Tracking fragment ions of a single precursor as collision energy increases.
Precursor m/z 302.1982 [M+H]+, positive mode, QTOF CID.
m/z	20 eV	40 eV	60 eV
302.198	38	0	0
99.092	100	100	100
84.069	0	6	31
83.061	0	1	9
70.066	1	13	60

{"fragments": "99.092 C5H11N2+; 84.069 C4H8N2+; 70.066 C4H8N+", "formula": "C16H23N5O", "smiles": "C1CN(C(=O)C2CNCCN2C)Cc2cnc(C3CC3)nc21"}
